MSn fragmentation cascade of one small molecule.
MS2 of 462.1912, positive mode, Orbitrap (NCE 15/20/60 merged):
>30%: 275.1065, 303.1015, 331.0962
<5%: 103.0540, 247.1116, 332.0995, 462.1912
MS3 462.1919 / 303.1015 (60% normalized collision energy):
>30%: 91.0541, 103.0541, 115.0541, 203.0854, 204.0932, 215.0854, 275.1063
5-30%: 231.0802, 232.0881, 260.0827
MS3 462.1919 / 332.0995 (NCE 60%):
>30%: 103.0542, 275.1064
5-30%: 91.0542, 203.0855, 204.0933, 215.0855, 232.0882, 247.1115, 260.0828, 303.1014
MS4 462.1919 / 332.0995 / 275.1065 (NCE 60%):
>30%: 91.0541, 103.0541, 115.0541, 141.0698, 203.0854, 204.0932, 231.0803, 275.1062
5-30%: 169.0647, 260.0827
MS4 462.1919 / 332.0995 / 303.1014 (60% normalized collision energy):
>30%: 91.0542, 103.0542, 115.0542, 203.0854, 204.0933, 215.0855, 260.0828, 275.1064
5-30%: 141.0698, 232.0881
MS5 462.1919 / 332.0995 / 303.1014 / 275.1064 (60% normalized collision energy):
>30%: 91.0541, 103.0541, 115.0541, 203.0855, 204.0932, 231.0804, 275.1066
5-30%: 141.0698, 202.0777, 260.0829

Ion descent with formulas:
C27H28NO6+, minus C7H13NO3 gives C20H15O3+
Question: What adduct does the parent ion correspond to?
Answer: [M+H]+
Question: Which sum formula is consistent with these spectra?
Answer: C27H27NO6
Question: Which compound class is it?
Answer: Organoheterocyclic compounds / Benzofurans
Question: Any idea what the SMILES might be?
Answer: O=C(O)C(CC(C)C)NC(=O)Cc1c(C)c2cc3c(-c4ccccc4)c(C)oc3cc2oc1=O
Question: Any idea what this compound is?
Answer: EiM07-29288
